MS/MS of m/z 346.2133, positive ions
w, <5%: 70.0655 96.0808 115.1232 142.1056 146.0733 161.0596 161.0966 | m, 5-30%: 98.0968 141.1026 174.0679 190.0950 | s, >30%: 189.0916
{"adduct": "[M+H]+", "candidate_formulas": "C16H28FN3O4 (-1.0 ppm), C19H27N3O3 (+2.3 ppm), C17H24FN7 (-4.9 ppm), C13H28N7O2P (+5.3 ppm), C19H30ClF2N (+7.4 ppm); 26 CHNOPSFCl formulas within 10 ppm", "formula": "C19H27N3O3", "smiles": "COc1ccc2oc(C(C)NC(=O)NC3CCN(C)CC3)c(C)c2c1", "instrument": "Bruker timsTOF Pro 2", "collision_energy": "40 eV", "ccs": "186.4"}
